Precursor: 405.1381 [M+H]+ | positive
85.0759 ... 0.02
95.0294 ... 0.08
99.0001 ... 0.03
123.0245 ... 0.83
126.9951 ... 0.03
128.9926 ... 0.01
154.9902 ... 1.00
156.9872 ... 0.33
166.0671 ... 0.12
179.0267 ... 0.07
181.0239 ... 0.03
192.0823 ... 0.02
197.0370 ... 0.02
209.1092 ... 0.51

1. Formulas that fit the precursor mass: C21H22ClFN2O3 (+1.3 ppm), C19H21ClF4N2O (+7.3 ppm), C25H22FO2P (-8.2 ppm); 171 CHNOPSFCl formulas within 10 ppm
2. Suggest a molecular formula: C21H22ClFN2O3
3. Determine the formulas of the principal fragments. 166.0671 C9H9FNO+; 123.0245 C7H4FO+; 95.0294 C6H4F+
4. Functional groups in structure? amide, benzene ring, piperazine, aryl fluoride, aryl chloride
5. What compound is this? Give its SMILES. CC(C)Oc1ccc(Cl)cc1C(=O)N1CCN(C(=O)c2cccc(F)c2)CC1
6. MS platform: Bruker timsTOF Pro 2
7. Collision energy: 40 eV
8. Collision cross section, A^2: 198.2
